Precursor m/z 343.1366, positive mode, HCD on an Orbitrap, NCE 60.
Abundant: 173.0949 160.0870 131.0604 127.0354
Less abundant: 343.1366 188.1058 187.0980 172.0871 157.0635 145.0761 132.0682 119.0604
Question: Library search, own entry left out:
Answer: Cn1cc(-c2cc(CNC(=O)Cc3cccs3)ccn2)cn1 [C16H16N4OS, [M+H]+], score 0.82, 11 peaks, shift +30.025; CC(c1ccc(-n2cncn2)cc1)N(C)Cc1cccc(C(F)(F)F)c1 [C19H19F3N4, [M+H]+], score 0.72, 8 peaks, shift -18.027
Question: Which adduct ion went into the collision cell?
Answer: [M+H]+
Question: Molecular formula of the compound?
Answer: C18H16F2N4O
Question: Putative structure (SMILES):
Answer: Cn1cc(-c2cc(CNC(=O)Cc3ccc(F)cc3F)ccn2)cn1
